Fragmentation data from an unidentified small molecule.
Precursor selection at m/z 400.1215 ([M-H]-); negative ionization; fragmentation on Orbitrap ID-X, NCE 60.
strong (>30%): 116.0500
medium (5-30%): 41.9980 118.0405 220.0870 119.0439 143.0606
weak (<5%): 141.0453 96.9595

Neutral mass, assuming [M-H]-: 400.1215 + 1.0073 = 401.1288 Da.
The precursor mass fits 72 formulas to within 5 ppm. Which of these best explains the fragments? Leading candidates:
C22H16FN5O2 -0.1 ppm, 94%
C15H24N5O4PS +0.3 ppm, 95%
C11H21F2N7O5S -1.3 ppm, 95%
C14H20FN7O4S +1.6 ppm, 95%
C12H25FN5O5PS -2.6 ppm, 95%
Tied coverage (C22H16FN5O2 / C15H24N5O4PS). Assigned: C22H16FN5O2 | -0.1 ppm | RDBE 17
Fragment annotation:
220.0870 C14H10N3-, loss of C8H5FN2O2
141.0453 C9H5N2-, loss of C13H10FN3O2
41.9980 CNO-, loss of C21H15FN4O; cyanate
Portions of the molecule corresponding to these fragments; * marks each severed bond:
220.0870 *c1cn(-c2ccccc2)nc1-c1ccncc1
141.0453 *c1cn(-c2ccccc2)nc1*
So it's c1cccc(-n2cc(C(=O)Nc3ccc(F)c(C(N)=O)c3)c(-c3ccncc3)n2)c1, which fits C22H16FN5O2.
